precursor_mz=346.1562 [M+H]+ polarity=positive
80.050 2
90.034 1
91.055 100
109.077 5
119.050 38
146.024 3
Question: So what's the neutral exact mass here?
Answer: 345.1477
Question: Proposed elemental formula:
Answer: C21H19N3O2
Question: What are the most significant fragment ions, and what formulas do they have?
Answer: 119.050 C8H7O+, 109.077 C6H9N2+, 91.055 C7H7+
Question: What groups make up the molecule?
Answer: amide, benzene ring, pyridine
Question: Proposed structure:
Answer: Cc1ccccc1C(=O)Nc1ccccc1C(=O)NCc1cccnc1
Question: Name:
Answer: 2-methyl-N-(2-{[(pyridin-3-yl)methyl]carbamoyl}phenyl)benzamide
Question: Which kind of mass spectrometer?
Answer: Bruker timsTOF Pro 2
Question: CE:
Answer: 60 eV
Question: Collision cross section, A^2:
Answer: 174.3
